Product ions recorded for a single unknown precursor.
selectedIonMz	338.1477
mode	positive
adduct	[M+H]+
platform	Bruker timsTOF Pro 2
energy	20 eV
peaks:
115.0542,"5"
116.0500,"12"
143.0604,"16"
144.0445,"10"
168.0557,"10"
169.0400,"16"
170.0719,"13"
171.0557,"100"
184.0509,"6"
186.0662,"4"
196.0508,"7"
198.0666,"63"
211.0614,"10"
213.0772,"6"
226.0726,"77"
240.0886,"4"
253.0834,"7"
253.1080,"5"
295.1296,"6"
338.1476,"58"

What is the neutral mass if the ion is [M+H]+? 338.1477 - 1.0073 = 337.1404 Da.
At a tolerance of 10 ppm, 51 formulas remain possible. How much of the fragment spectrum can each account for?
C17H18F3N3O +0.7 ppm, 97%
C15H15N9O +1.4 ppm, 100%
C7H16F5N9O +1.9 ppm, 88%
Highest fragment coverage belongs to C15H15N9O, which deviates by +1.4 ppm and has RDBE 13.
Identify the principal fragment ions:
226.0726 C11H8N5O+, loss of C4H8N4
211.0614 C11H7N4O+, loss of C4H9N5
Likely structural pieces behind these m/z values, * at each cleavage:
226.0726 *Cn1nnc2c(cnn2-c2ccccc2)c1=O
We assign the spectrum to 7-phenyl-3-[(1-propyl-1H-1,2,3,4-tetrazol-5-yl)methyl]-3H,4H,7H-pyrazolo[3,4-d][1,2,3]triazin-4-one, formula C15H15N9O, SMILES c1(=O)c2cnn(-c3ccccc3)c2nnn1Cc1nnnn1CCC.
